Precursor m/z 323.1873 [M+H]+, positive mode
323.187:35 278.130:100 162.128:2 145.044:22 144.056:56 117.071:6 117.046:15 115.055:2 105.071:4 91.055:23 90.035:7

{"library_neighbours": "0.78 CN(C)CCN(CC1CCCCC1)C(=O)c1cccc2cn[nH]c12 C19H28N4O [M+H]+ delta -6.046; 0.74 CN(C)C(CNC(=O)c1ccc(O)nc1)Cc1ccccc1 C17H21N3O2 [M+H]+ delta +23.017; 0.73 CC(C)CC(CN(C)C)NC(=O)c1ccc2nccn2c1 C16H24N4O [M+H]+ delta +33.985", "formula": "C19H22N4O", "precursor_ion": "C19H23N4O+", "groups": "amide, tertiary amine, benzene ring, pyrazole", "smiles": "CN(C)CC(Cc1ccccc1)NC(=O)c1cccc2cn[nH]c12", "instrument": "Bruker timsTOF Pro 2", "collision_energy": "stepped 20/40/60 eV", "ccs": "180.7"}
